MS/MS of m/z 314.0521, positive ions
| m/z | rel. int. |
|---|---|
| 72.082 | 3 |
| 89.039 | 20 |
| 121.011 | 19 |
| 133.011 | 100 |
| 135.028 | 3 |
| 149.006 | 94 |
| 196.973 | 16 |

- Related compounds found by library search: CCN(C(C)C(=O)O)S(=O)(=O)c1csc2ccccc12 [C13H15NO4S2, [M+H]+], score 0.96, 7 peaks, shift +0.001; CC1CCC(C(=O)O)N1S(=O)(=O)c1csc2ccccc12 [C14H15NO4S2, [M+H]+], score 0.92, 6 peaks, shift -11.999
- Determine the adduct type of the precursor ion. [M+H]+
- Uncharged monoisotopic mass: 313.0442
- Best-fit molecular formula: C13H15NO4S2
- Propose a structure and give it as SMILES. CCCN(CC(=O)O)S(=O)(=O)c1csc2ccccc12
- Which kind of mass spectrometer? Bruker timsTOF Pro 2
- Which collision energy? 40 eV
- Collision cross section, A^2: 160.7
